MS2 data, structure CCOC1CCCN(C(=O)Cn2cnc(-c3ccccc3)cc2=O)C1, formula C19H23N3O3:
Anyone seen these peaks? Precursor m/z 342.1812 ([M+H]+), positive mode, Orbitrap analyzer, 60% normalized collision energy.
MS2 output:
44.0495	8% "C2H6N+"
55.0178	100% "C3H3O+"
55.0541	7% "C4H7+"
56.0494	6% "C3H6N+"
70.0650	11% "C4H8N+"
79.0544	8% "C6H7+"
80.0493	4% "C5H6N+"
81.0700	7% "C6H9+"
82.0650	52% "C5H8N+"
84.0807	42% "C5H10N+"
91.0541	7%
96.0807	13% "C6H10N+"
98.0963	28% "C6H12N+"
103.0541	17%
142.1227	8% "C8H16NO+"
146.0601	18%
185.0712	10% "C11H9N2O+"
203.0811	10% "C11H11N2O2+"
